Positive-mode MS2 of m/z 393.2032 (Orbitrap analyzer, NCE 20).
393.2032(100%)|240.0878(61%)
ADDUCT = [M+H]+
NEUTRAL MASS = 392.1961
FORMULA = C21H24N6O2
FRAGMENTS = 240.0878 C12H10N5O+
SMILES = COC1C2CC3CN(C(=O)Nc4c(-c5cnn(C)c5)nc5ccccn45)C1C3C2
